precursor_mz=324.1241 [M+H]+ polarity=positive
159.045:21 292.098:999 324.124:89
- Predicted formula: C19H17NO4
- Determine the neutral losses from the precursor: CH4O (methanol) to 292.098
- Can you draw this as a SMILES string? COC(=O)c1ccc(C)c(NC(=O)c2oc3ccccc3c2C)c1
- Which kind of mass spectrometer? Bruker timsTOF Pro 2
- Which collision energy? 20 eV
- CCS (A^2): 181.1
